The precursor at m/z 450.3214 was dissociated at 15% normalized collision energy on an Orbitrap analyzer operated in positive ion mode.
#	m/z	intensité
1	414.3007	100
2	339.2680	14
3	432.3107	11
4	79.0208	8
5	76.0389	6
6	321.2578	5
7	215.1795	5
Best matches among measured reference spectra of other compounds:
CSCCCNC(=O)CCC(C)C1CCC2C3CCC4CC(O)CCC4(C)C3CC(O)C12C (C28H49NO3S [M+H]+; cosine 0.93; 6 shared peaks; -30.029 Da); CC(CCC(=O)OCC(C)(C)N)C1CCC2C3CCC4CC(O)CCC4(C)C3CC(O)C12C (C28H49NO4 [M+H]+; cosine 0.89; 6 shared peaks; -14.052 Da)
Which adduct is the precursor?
[M+H]+
Neutral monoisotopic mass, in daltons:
449.3141
What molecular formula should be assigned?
C26H43NO5
From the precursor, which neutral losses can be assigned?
H2O (water) to 432.3107, H4O2 (two waters) to 414.3007
Predicted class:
Steroids and steroid derivatives / Bile acids, alcohols and derivatives
Biosynthesis-based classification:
Terpenoids / Steroids / Cholane steroids
Which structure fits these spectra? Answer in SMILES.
CC(CCC(=O)NCC(=O)O)C1CCC2C3CCC4CC(O)CCC4(C)C3CC(O)C12C
Exam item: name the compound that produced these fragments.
Glycodeoxycholic acid
